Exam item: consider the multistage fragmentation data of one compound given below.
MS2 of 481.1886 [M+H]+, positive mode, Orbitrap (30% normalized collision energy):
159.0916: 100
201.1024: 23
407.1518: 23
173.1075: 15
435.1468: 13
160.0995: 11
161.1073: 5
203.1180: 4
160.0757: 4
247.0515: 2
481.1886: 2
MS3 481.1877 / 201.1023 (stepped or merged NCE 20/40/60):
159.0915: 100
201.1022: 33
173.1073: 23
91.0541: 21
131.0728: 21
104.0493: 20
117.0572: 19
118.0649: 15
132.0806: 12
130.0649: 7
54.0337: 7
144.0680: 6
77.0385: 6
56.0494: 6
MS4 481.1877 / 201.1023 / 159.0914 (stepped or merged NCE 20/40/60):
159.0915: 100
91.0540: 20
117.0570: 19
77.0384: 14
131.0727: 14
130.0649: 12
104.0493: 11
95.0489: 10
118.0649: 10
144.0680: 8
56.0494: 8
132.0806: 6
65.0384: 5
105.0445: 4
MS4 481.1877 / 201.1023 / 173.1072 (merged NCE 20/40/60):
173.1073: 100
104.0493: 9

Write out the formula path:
C25H26FN4O5+, minus C13H13FN2O4 gives C12H13N2O+, minus C2H2O gives C10H11N2+
C25H26FN4O5+, minus C13H13FN2O4 gives C12H13N2O+, minus CO gives C11H13N2+
{"formula": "C25H25FN4O5", "smiles": "CCOC(=O)c1nn(-c2ccc(F)cc2)c(=O)cc1OCC(=O)N1CCN(c2ccccc2)CC1"}
